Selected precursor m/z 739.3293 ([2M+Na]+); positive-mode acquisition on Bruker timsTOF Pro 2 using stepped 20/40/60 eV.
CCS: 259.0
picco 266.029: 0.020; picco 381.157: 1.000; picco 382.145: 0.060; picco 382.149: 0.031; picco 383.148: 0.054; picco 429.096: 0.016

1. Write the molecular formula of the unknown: C20H23FN2O3
